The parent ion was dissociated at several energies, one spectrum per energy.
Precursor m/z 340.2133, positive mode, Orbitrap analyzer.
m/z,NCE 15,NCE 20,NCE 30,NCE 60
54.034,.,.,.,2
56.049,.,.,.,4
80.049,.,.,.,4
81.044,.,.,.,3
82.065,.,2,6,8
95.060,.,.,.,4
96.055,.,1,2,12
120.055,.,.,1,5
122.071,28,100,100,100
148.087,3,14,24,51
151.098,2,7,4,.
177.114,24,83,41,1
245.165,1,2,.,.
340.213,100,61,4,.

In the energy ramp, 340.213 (C19H26N5O+) starts as the base peak and 122.071 (C6H8N3+) ends as it.
ADDUCT: [M+H]+
FRAGMENTS: 177.114 C9H13N4+; 148.087 C8H10N3+; 122.071 C6H8N3+; 96.055 C4H6N3+
FORMULA: C19H25N5O
SMILES: Cc1cc(C)c(NC(=O)CN2CCN(c3cccnn3)CC2)c(C)c1
